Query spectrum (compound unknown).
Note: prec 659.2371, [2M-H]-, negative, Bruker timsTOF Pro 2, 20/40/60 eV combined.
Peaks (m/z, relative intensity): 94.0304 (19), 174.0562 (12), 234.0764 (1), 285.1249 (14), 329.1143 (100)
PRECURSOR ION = C34H35N4O10-
FORMULA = C17H18N2O5
GROUPS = carboxylic acid, amide, pyridine, piperidine, furan
SMILES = O=C(O)C1CCCN(C(=O)c2ccc(Cn3ccccc3=O)o2)C1
NAME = 1-{5-[(2-oxo-1,2-dihydropyridin-1-yl)methyl]furan-2-carbonyl}piperidine-3-carboxylic acid
